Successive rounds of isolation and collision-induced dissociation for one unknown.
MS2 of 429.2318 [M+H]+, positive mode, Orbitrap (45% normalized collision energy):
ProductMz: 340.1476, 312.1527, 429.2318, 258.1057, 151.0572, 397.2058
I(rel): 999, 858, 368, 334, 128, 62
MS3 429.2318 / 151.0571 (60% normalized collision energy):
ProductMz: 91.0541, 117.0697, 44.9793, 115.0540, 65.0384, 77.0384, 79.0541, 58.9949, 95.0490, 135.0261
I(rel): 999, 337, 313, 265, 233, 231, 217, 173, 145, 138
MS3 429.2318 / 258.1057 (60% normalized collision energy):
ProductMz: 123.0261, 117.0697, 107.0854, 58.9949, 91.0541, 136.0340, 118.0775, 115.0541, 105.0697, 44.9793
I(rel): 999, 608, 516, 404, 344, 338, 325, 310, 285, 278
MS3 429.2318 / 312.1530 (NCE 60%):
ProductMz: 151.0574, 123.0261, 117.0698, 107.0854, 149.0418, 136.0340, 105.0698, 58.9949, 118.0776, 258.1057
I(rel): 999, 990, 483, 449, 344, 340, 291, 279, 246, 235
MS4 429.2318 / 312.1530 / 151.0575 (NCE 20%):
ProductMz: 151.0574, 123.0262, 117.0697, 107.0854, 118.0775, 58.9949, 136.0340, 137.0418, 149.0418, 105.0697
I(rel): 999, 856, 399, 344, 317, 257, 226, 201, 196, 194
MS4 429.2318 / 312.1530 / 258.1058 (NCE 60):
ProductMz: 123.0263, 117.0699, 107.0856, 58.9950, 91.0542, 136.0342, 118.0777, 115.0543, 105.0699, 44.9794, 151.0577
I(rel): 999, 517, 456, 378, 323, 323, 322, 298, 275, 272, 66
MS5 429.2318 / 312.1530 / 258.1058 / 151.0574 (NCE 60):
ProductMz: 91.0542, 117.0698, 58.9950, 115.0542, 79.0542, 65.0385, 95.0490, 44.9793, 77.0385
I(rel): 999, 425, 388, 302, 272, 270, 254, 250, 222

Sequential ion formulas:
C23H33N4O2S+, minus C14H22N4O2 gives C9H11S+
C23H33N4O2S+, minus C9H17NO2 gives C14H16N3S+
C23H33N4O2S+, minus C5H11NO2 gives C18H22N3S+, minus C9H11N3 gives C9H11S+
C23H33N4O2S+, minus C5H11NO2 gives C18H22N3S+, minus C4H6 gives C14H16N3S+, minus C5H5N3 gives C9H11S+
FORMULA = C23H32N4O2S
SMILES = C(C)(C)c1ccc(Sc2ccc(N3CCC(C(=O)NCCCOC)CC3)nn2)cc1
NAME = N-(3-METHOXYPROPYL)-1-(6-{[4-(PROPAN-2-YL)PHENYL]SULFANYL}PYRIDAZIN-3-YL)PIPERIDINE-4-CARBOXAMIDE
